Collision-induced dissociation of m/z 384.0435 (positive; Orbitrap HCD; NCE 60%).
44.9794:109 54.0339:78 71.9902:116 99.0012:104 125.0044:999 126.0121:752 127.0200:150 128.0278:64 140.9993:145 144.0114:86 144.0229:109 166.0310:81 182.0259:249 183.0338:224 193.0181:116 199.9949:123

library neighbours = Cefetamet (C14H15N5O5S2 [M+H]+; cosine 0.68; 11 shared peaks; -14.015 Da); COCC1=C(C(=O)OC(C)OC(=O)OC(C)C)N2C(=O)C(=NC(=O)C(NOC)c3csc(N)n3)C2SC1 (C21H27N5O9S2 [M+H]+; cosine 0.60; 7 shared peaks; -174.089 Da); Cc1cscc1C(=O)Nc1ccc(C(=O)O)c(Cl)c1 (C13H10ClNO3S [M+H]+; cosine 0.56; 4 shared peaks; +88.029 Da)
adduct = [M+H]+
candidate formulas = C12H21Cl2F2NO2S2 (+0.9 ppm), C13H13N5O5S2 (+1.1 ppm), C15H12Cl2FN5O2 (+2.7 ppm), C9H13ClF3N3O8 (+5.0 ppm); 90 CHNOPSFCl formulas within 5 ppm
formula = C13H13N5O5S2
precursor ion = C13H14N5O5S2+
fragments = 183.0338 C6H7N4OS+, 140.9993 C4H3N3OS+, 127.0200 C4H5N3S+, 126.0121 C4H4N3S+, 125.0044 C4H3N3S+
class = Organoheterocyclic compounds > Lactams > Beta lactams
groups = carboxylic acid, amide, lactam, thioether, thiazole
name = ceftizoxime
smiles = CON=C(C(=O)NC1C(=O)N2C(C(=O)O)=CCSC12)c1csc(N)n1
